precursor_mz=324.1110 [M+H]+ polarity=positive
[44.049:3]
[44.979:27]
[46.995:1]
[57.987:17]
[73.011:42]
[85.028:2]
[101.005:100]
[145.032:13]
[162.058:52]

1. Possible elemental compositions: C12H21NO7S (-0.5 ppm), C9H21F3N3O2PS (-2.2 ppm), C10H21ClF3N3OS (-2.7 ppm), C13H23ClNO4P (-4.9 ppm); 28 CHNOPSFCl formulas within 5 ppm
2. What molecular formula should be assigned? C12H21NO7S
3. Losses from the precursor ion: C6H10O5 (an anhydrohexose) to 162.058
4. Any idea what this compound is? Entadamide-a-beta-d-glucopyranoside
5. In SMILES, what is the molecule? CSC=CC(=O)NCCOC1OC(CO)C(O)C(O)C1O
6. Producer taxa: Entada rheedei, Entada phaseoloides
7. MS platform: Orbitrap ID-X, MSn scans merged into one pseudo-MS2
8. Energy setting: stepped or merged NCE 15/20/40/60
